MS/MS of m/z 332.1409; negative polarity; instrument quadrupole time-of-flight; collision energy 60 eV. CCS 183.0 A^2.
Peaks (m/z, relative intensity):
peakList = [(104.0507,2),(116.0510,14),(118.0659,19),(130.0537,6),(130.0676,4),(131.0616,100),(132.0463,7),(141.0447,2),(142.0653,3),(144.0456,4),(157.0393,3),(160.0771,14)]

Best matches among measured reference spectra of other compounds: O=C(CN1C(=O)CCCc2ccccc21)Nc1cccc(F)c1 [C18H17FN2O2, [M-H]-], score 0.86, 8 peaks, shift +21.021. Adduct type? [M-H]-. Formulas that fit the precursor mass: C13H24F4NO2P (+0.3 ppm), C20H19N3O2 (+1.3 ppm), C17H20FN3O3 (-2.1 ppm), C11H25ClFN3O5 (+4.5 ppm), C12H20FN5O5 (+10.0 ppm); 48 CHNOPSFCl formulas within 10 ppm. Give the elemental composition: C20H19N3O2. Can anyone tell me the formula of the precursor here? C20H18N3O2-. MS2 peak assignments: 160.0771 C10H10NO-; 132.0463 C8H6NO-; 131.0616 C8H7N2-; 118.0659 C8H8N-; 116.0510 C8H6N-. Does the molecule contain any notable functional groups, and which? amide; lactam; nitrile; benzene ring. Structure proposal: Cc1ccc(C#N)cc1NC(=O)CN1C(=O)CCCc2ccccc21.
